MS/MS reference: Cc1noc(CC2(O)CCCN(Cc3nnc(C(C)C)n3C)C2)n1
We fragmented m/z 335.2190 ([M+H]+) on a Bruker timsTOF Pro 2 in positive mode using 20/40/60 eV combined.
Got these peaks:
- Low [≤ 5 %]: 94.065 [C6H8N+]	110.097 [C7H12N+]	111.079 [C7H11O+]	122.061 [C7H8NO+]	317.207 [C16H25N6O+]
- Mid [5–30 %]: 96.081 [C6H10N+]	180.114 [C9H14N3O+]	192.114 [C10H14N3O+]
- High [> 30 %]: 112.076 [C6H10NO+]	126.103 [C6H12N3+]	210.124 [C10H16N3O2+]	335.220 [C16H27N6O2+]
Collision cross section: 181.0
